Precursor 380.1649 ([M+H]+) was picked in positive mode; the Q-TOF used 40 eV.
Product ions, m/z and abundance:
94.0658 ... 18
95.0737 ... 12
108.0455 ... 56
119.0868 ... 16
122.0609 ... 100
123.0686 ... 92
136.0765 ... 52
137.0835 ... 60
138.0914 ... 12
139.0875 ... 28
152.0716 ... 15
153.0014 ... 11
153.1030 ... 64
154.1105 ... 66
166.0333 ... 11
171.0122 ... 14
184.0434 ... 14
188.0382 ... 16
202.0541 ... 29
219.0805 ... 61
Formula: C18H25N3O4S
Groups: amide; sulfone; urea; benzene ring
Smiles: C(Cc1cccc(C)c1)NC(=O)N1CC2(C1)C(C(=O)NC)CCS2(=O)=O
